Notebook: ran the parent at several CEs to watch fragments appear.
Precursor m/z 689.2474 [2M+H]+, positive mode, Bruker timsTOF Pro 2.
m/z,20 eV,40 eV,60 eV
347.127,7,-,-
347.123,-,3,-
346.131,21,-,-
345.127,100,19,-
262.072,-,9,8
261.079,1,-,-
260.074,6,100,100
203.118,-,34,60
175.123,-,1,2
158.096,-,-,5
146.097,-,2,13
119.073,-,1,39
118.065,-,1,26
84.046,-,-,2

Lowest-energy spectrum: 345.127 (C18H21N2O3S+) on top. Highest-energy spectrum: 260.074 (C14H14NO2S+) on top.
Major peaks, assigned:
345.127 C18H21N2O3S+, 260.074 C14H14NO2S+, 203.118 C12H15N2O+, 119.073 C8H9N+, 118.065 C8H8N+
Based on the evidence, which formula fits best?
C18H20N2O3S
Proposed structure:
O=C(CNc1cccc(CS(=O)(=O)c2ccccc2)c1)NC1CC1
